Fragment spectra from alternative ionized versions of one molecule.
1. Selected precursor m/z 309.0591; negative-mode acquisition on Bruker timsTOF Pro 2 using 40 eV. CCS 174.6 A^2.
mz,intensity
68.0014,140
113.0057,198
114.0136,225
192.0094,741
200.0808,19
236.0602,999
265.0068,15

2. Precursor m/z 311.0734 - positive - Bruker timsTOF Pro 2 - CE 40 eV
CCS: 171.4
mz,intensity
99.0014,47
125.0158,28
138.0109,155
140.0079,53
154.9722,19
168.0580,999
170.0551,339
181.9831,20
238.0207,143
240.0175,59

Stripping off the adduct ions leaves 310.0664 from 309.0591 as [M-H]-; 310.0661 from 311.0734 as [M+H]+.
1. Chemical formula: C13H15ClN4OS
2. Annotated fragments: from the [M+H]+ precursor, 238.0207 C10H9ClN3S+, 168.0580 C9H11ClN+, 138.0109 C7H5ClN+, 99.0014 C3H3N2S+
3. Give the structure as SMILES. Cc1nnc(NC(=O)C(c2ccc(Cl)cc2)N(C)C)s1
4. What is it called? 2-(4-chlorophenyl)-2-(dimethylamino)-N-(5-methyl-1,3,4-thiadiazol-2-yl)acetamide
